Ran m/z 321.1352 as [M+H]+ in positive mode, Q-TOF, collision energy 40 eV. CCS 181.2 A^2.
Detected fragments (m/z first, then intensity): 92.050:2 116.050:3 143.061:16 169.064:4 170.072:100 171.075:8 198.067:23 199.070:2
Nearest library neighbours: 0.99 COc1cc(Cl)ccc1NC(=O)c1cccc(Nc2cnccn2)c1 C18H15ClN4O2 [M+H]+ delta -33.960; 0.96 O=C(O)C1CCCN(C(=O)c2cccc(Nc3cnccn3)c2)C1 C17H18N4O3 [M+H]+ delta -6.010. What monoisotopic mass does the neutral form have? 320.1273. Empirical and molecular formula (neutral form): C18H16N4O2. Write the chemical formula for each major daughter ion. 198.067 C11H8N3O+; 170.072 C10H8N3+. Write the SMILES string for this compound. COc1ccccc1NC(=O)c1cccc(Nc2cnccn2)c1.
